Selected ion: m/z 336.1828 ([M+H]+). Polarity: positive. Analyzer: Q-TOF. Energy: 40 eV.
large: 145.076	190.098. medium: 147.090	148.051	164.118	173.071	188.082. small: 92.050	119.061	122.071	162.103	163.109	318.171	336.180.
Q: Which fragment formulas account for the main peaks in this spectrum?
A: 190.098 C10H12N3O+; 164.118 C9H14N3+; 145.076 C9H9N2+
Q: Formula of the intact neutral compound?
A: C19H21N5O
Q: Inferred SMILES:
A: Cc1cccn2cc(CC(=O)Nc3ccc(N4CCCC4)nc3)nc12
